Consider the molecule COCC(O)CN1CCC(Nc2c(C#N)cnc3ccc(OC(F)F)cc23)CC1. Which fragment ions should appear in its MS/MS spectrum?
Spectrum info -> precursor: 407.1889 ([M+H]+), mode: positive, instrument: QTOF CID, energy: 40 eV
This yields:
70.0657	2 C4H8N+
84.0813	3 C5H10N+
96.0814	4 C6H10N+
98.0972	100 C6H12N+
127.0999	2
140.1082	4 C8H14NO+
172.1342	38 C9H18NO2+
235.0687	5 C12H9F2N2O+
288.0955	9 C15H12F2N3O+
375.1649	5 C19H21F2N4O2+
407.1893	2 C20H25F2N4O3+
Collision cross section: 200.5
